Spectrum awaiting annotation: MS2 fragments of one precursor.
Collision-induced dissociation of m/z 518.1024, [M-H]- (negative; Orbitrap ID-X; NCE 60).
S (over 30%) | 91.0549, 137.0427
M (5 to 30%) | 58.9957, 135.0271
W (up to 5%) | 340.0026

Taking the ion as [M-H]-, the neutral mass is 518.1024 + 1.0073 = 519.1097 Da.
259 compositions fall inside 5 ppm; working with C29H26ClNO2S2 (+0.6 ppm; RDBE 17).
Formulas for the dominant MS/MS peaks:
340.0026 C18H11ClNS2-, loss of C11H14O2
137.0427 C8H9S-, loss of C21H16ClNO2S
135.0271 C8H7S-, loss of C21H18ClNO2S
91.0549 C7H7-, loss of C22H18ClNO2S2
58.9957 C2H3S-, loss of C27H22ClNO2S
Product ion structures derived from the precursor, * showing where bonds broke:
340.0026 *SC(S*)c1ccc(C=Cc2ccnc3cc(Cl)ccc23)cc1
137.0427 *SCCc1ccccc1
135.0271 *SCCc1ccccc1
91.0549 *Cc1ccccc1
This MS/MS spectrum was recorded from O=C(O)CCSC(SCCc1ccccc1)c1ccc(C=Cc2ccnc3cc(Cl)ccc23)cc1, which has the formula C29H26ClNO2S2.
